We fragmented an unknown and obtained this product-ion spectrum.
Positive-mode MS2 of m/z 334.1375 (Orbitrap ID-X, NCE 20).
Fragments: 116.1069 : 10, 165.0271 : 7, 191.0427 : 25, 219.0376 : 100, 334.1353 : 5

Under [M+H]+, neutral M equals 334.1375 - 1.0073 = 333.1302 Da.
formula_candidates=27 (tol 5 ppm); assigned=C14H18F3N3O3; error=+0.6 ppm; rdbe=6
The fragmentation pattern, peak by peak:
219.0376 C8H6F3N2O2+, loss of C6H13NO
191.0427 C7H6F3N2O+, loss of C7H13NO2
165.0271 C5H4F3N2O+, loss of C9H15NO2
116.1069 C6H14NO+, loss of C8H5F3N2O2
Here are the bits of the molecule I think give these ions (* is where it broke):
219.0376 *C(=O)C(C)n1nc(C(F)(F)F)ccc1=O
191.0427 *C(C)n1nc(C(F)(F)F)ccc1=O
165.0271 *n1nc(C(F)(F)F)ccc1=O
116.1069 *NCC1CCOCC1
Answer: C14H18F3N3O3, CC(C(=O)NCC1CCOCC1)n1nc(C(F)(F)F)ccc1=O
The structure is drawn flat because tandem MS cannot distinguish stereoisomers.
